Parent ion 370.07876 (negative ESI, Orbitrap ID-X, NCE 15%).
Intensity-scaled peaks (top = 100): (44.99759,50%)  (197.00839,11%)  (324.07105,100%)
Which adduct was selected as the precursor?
[M+HCOO]-
Molecule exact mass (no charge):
325.0805
Precursor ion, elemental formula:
C13H16ClF3N3O4-
Top-ranked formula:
C12H15ClF3N3O2
Rings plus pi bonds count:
5
Substructures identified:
amide, pyrazole, trifluoromethyl, aryl chloride
Tentative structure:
Cc1c(Cl)c(C(F)(F)F)nn1CC(=O)NCC1CCCO1
